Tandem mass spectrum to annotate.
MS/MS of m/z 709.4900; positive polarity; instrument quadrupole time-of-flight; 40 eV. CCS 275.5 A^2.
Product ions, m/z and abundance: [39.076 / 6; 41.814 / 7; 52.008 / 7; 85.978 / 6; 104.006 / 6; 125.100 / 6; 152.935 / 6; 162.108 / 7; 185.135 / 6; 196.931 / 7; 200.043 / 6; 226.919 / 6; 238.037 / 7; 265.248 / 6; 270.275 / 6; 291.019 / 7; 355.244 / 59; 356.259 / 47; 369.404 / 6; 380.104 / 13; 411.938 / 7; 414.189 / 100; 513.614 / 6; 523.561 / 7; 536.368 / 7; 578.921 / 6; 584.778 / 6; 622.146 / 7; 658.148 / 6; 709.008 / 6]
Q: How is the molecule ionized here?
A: [2M+H]+
Q: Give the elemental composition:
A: C21H30N4O
Q: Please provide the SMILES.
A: C1CCN(C)C(c2ccnn2C)C1CNCC=Cc1ccccc1OC
